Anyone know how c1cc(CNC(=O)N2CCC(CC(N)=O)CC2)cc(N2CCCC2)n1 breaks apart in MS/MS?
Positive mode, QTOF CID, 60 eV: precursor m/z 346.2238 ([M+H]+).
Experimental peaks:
+++ (over 30%): m/z 162.067 [C8H8N3O+]; 202.098 [C11H12N3O+]; 204.113 [C11H14N3O+]
++ (5 to 30%): m/z 82.065 [C5H8N+]; 120.068 [C7H8N2+]; 133.040 [C7H5N2O+]; 150.067 [C7H8N3O+]; 162.115 [C10H14N2+]
+ (up to 5%): m/z 133.076 [C8H9N2+]; 174.067 [C9H8N3O+]; 176.082 [C9H10N3O+]; 176.117 [C10H14N3+]; 187.073
Ion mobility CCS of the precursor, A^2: 180.4
